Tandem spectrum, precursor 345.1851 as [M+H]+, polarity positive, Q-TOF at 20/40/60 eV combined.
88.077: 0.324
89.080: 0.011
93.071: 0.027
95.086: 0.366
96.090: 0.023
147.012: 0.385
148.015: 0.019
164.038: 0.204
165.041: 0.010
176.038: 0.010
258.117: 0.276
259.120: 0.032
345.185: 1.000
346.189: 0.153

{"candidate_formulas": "C16H28N2O4S (+2.5 ppm), C19H25ClN4 (+3.0 ppm), C12H28N2O9 (-4.8 ppm), C21H28O2S (-9.2 ppm), C14H27F3N2O2S (+9.6 ppm); 52 CHNOPSFCl formulas within 10 ppm", "formula": "C16H28N2O4S", "fragments": "147.012 C5H7O3S+; 95.086 C7H11+; 88.077 C4H10NO+", "rdbe": "4", "smiles": "CS(=O)(=O)C1(C(=O)NCC2(N3CCOCC3)CCCCC2)CC1", "name": "1-methanesulfonyl-N-{[1-(morpholin-4-yl)cyclohexyl]methyl}cyclopropane-1-carboxamide"}
